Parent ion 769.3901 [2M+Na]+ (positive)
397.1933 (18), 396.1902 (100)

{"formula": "C20H27N3O4", "fragments": "396.1902 C20H27N3NaO4+", "instrument": "Bruker timsTOF Pro 2", "collision_energy": "40 eV", "ccs": "270.1"}
